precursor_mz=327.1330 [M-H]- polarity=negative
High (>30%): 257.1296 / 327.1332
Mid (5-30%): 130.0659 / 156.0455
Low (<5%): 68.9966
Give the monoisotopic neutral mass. 328.1399. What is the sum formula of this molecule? C16H19F3N2O2. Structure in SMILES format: O=C(NC1(C(F)(F)F)CCc2ccccc21)N1CCCC1CO. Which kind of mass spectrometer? Bruker timsTOF Pro 2. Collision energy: 20 eV. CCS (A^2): 170.9.
